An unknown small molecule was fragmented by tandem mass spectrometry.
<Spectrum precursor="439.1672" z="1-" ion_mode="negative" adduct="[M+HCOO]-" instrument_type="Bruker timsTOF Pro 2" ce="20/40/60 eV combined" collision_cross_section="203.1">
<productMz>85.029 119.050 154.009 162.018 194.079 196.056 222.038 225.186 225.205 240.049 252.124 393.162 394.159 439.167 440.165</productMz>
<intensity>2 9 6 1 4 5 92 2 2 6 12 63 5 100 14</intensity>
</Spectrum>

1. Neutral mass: 394.1704
2. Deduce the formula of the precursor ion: C21H25F2N2O6-
3. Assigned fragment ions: 393.162 C20H23F2N2O4-, 252.124 C13H18NO4-, 222.038 C11H6F2NO2-
4. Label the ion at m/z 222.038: C11H6F2NO2-
5. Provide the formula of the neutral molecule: C20H24F2N2O4
6. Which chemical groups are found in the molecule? amide, lactam, benzene ring, morpholine, aryl fluoride
7. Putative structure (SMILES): CCC1CN(C(=O)C2CC(=O)N(c3cc(F)cc(F)c3)C2)CC2(CCOC2)O1
8. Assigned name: 1-(3,5-difluorophenyl)-4-{7-ethyl-2,6-dioxa-9-azaspiro[4.5]decane-9-carbonyl}pyrrolidin-2-one
